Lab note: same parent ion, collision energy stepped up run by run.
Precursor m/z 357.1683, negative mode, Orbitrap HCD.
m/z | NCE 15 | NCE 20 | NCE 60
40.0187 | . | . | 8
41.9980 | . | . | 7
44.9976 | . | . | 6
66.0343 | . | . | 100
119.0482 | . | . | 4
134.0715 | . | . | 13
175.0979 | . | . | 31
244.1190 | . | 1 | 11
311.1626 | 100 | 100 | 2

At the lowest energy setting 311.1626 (C16H19N6O-) is the base peak; at the highest, 66.0343 (C4H4N-) is.
In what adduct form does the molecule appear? [M+HCOO]-
Determine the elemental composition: C16H20N6O
Elucidated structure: Cc1nn(C)c(C)c1-c1cc(C(=O)NCCn2cccc2)[nH]n1
